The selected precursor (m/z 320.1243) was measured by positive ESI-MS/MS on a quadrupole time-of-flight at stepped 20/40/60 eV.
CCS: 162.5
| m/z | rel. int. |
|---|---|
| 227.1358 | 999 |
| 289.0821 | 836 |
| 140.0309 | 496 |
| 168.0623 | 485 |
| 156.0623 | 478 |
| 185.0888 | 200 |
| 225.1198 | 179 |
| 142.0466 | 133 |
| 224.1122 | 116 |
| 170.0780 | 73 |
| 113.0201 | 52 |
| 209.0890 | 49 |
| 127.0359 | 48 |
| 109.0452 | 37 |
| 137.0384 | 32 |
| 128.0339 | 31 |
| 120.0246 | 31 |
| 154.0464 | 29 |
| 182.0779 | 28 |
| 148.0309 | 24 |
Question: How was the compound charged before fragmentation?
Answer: [M+H]+
Question: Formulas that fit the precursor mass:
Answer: C13H19F2N3O2S (+1.3 ppm), C10H18ClN7O3 (+3.3 ppm), C14H22ClNO5 (-5.1 ppm), C10H18ClF4N5 (-5.2 ppm), C11H18F5N3S (+9.0 ppm); 49 CHNOPSFCl formulas within 10 ppm
Question: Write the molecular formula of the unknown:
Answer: C13H19F2N3O2S
Question: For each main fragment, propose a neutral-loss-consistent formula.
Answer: 289.0821 C12H15F2N2O2S+, 227.1358 C12H17F2N2+, 168.0623 C9H8F2N+, 156.0623 C8H8F2N+, 140.0309 C7H4F2N+
Question: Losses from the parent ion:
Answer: CH5N (methylamine) to 289.0821
Question: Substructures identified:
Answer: aniline nitrogen, sulfonamide, benzene ring, aryl fluoride
Question: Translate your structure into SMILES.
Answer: CNS(=O)(=O)N1CCN(c2ccc(F)cc2F)CCC1C
